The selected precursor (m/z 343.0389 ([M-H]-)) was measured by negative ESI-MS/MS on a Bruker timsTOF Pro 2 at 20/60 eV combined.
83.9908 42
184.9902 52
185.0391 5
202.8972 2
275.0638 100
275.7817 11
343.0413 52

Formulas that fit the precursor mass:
C14H14F2N2O2S2 (-0.9 ppm), C12H14ClN4O4P (+6.0 ppm), C14H15ClFN2O3P (-9.0 ppm), C11H18ClO8P (+9.9 ppm); 131 CHNOPSFCl formulas within 10 ppm
Neutral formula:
C14H14F2N2O2S2
Candidate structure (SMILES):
O=S(=O)(Cc1c(F)cccc1F)NC(c1nccs1)C1CC1
